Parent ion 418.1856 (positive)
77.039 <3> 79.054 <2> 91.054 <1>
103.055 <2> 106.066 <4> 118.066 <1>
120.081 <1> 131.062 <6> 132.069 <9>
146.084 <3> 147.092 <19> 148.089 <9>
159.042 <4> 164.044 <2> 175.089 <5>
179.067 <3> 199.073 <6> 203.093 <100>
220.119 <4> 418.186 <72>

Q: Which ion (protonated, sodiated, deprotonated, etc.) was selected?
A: [M+H]+
Q: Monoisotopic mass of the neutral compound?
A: 417.1776
Q: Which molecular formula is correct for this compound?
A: C21H22F3N5O
Q: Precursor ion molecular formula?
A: C21H23F3N5O+
Q: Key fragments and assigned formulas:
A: 220.119 C10H14N5O+; 203.093 C10H11N4O+; 199.073 C11H10F3+; 159.042 C8H6F3+; 77.039 C6H5+
Q: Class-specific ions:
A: 77.039 = phenyl
Q: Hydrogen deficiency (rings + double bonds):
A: 12
Q: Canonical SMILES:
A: Cc1nn(C)c(C)c1-c1cc(C(=O)NC2CC(c3cccc(C(F)(F)F)c3)C2)[nH]n1
Q: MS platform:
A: Bruker timsTOF Pro 2
Q: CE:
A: stepped 20/40/60 eV
Q: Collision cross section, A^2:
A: 214.5
